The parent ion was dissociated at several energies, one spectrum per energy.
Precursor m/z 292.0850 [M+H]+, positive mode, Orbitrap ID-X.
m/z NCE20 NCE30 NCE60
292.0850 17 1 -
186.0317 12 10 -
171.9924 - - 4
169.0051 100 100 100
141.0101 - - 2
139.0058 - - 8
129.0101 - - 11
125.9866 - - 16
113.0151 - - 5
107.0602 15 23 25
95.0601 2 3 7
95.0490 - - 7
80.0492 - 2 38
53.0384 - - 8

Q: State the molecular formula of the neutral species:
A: C14H14ClN3O2
Q: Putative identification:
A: 5-(4-CHLORO-2-METHOXYBENZOYL)-4,5,6,7-TETRAHYDRO-1H-IMIDAZO[4,5-C]PYRIDINE
Q: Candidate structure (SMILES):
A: O=C(c1ccc(Cl)cc1OC)N1CCc2nc[nH]c2C1
